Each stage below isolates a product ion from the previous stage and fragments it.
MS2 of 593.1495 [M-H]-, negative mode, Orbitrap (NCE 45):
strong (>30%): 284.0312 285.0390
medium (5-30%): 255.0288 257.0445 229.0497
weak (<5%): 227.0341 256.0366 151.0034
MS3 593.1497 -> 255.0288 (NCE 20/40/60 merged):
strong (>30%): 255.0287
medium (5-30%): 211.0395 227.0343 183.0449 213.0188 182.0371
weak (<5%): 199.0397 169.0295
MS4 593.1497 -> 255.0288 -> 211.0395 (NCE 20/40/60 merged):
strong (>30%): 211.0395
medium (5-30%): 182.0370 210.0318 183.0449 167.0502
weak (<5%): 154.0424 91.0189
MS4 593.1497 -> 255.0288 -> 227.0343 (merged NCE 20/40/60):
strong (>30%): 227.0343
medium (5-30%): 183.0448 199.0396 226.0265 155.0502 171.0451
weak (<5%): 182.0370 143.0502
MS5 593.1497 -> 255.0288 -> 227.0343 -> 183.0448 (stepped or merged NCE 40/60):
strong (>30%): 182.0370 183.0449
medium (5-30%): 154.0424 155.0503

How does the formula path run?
C27H29O15- -(C13H22O10)-> C14H7O5- -(CO2)-> C13H7O3-
C27H29O15- -(C13H22O10)-> C14H7O5- -(CO)-> C13H7O4- -(CO2)-> C12H7O2-
{"formula": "C27H30O15", "np_class": "Shikimates and Phenylpropanoids; Flavonoids", "smiles": "CC1OC(OC2C(O)C(CO)OC(Oc3c(-c4ccc(O)cc4)oc4cc(O)cc(O)c4c3=O)C2O)C(O)C(O)C1O", "name": "3''-O-L-Rhamnopyranosylastragalin"}
